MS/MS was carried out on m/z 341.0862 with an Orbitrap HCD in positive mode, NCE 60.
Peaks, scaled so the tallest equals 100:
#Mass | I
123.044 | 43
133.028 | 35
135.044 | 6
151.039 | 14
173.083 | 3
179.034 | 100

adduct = [M+H]+
neutral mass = 340.0794
formula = C15H16O9
groups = phenol, alcohol, glycoside, benzene ring
smiles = O=c1ccc2cc(O)c(OC3OC(CO)C(O)C(O)C3O)cc2o1
name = Cichoriin
reported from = Taraxacum officinale, Cichorium intybus, Fraxinus ornus, Fraxinus insularis and others
